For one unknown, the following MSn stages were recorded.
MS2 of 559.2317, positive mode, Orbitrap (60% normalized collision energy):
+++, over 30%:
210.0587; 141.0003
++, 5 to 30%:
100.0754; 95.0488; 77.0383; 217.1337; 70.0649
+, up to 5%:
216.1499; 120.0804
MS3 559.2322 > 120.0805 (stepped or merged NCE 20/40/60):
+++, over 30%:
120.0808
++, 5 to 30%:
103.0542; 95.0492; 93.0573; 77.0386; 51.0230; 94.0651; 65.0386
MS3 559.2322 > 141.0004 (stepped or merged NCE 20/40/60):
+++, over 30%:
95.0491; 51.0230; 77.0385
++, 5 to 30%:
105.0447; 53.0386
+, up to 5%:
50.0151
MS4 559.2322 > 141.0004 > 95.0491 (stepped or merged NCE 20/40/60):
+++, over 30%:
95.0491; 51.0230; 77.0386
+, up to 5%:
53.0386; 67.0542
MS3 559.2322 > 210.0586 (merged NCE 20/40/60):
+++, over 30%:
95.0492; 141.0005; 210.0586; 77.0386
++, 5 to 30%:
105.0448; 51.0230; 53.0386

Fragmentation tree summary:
C26H35N6O6S+ -(C18H25N5O6S)-> C8H10N+
C26H35N6O6S+ -(C20H30N6O4)-> C6H5O2S+
C26H35N6O6S+ -(C16H23N5O4)-> C10H12NO2S+
1. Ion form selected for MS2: [M+H]+
2. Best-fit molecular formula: C26H34N6O6S
3. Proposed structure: C1CCC(C(=O)NC(Cc2ccc(NC(=O)CCCCN=C(N)N)cc2)C(=O)O)N1S(=O)(=O)c1ccccc1
